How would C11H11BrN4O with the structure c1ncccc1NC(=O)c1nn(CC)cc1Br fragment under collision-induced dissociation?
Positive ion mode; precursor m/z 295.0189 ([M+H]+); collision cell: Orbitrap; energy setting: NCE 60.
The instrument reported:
> 30 %: 121.040 [C6H5N2O+], 146.955 [C3H4BrN2+] | 5–30 %: 68.037, 96.044, 172.935 [C4H2BrN2O+], 174.987 [C5H8BrN2+] | ≤ 5 %: 66.010, 81.045, 95.060 [C5H7N2+], 96.068 [C5H8N2+], 119.944, 200.966 [C6H6BrN2O+]
